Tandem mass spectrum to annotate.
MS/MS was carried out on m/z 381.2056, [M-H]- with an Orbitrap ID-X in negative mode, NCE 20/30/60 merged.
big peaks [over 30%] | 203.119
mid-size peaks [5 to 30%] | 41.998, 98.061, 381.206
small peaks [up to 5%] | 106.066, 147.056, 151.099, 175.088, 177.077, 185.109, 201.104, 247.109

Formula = C20H26N6O2
Smiles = Cc1nnc2n1CC(NC(=O)Nc1cccc(CN3CCCCC3=O)c1)CC2
